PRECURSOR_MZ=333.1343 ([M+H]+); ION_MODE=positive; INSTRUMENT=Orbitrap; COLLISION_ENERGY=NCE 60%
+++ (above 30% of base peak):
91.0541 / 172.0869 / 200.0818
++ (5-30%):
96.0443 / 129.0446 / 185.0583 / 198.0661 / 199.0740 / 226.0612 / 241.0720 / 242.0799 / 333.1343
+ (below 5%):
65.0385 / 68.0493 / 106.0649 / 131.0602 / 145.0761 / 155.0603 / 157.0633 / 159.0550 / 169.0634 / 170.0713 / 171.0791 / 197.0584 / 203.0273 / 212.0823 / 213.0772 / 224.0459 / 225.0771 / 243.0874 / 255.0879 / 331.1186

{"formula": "C19H16N4O2", "smiles": "Cn1c(C(=O)NCc2ccccc2)cc2c(=O)n3ccccc3nc21"}
